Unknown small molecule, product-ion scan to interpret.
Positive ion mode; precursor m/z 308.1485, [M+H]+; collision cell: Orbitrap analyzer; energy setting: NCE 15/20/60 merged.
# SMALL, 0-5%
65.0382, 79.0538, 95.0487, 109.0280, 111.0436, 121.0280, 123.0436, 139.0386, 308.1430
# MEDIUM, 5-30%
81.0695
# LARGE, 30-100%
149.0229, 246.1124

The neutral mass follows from [M+H]+ as 308.1485 - 1.0073 = 307.1412 Da.
Within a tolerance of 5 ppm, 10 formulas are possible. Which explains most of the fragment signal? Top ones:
C10H22N5O4P +0.9 ppm, 54%
C14H23F2NO2S -1.7 ppm, 99%
C16H21NO5 -2.4 ppm, 100%
C9H18FN7O4 +2.6 ppm, 54%
C9H21N7O3S -4.7 ppm, 54%
Fragment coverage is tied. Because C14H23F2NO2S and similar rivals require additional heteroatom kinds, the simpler C16H21NO5 is chosen (-2.4 ppm; RDBE 7).
Assigned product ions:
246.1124 C14H16NO3+, loss of C2H6O2
149.0229 C8H5O3+, loss of C8H17NO2
139.0386 C7H7O3+, loss of C9H15NO2
121.0280 C7H5O2+, loss of C9H17NO3
81.0695 C6H9+, loss of C10H13NO5
Formula C16H21NO5 - structure c12cc(C(=O)NCC3(OCCO)CCCC3)ccc1OCO2.
